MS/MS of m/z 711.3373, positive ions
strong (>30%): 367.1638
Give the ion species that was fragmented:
[2M+Na]+
Neutral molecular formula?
C19H24N2O4
Instrument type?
Bruker timsTOF Pro 2
Collision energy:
60 eV
CCS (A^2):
265.0
